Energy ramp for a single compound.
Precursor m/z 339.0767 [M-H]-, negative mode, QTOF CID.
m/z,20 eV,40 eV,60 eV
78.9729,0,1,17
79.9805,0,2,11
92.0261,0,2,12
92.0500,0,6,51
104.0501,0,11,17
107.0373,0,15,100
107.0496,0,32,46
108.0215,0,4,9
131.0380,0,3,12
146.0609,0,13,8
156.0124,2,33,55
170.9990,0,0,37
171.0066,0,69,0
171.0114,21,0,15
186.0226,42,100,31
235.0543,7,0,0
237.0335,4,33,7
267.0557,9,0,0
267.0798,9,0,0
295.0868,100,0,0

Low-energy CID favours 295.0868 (C12H15N4O3S-), whereas high-energy CID favours 107.0373 (C4H3N4-).
{"fragments": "295.0868 C12H15N4O3S-; 186.0226 C7H8NO3S-; 171.0114 C7H7O3S-; 170.9990 C4H3N4O2S-; 156.0124 C6H6NO2S-; 107.0496 C7H7O-; 107.0373 C4H3N4-; 92.0261 C4H2N3-", "formula": "C13H16N4O5S", "smiles": "CCn1cc(CNS(=O)(=O)c2ccc(OC)c(C(=O)O)c2)nn1", "name": "5-{[(1-ethyl-1H-1,2,3-triazol-4-yl)methyl]sulfamoyl}-2-methoxybenzoic acid"}
